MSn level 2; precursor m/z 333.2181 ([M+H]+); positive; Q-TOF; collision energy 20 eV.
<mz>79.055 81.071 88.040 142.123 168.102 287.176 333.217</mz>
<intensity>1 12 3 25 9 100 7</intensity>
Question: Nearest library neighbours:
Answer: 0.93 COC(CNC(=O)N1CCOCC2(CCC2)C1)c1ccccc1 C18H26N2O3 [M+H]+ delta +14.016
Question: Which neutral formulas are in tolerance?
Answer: C19H28N2O3 (+2.5 ppm), C17H30F2N2S (+3.2 ppm), C9H26F2N8O3 (+3.7 ppm), C19H31ClF2 (+7.8 ppm), C24H28O (-9.6 ppm); 19 CHNOPSFCl formulas within 10 ppm
Question: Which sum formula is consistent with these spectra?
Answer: C19H28N2O3
Question: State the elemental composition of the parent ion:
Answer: C19H29N2O3+
Question: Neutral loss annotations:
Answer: C2H6O (ethanol) to 287.176
Question: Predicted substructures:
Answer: urea, benzene ring
Question: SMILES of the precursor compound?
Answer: CCOC(CNC(=O)N1CCOCC2(CCC2)C1)c1ccccc1
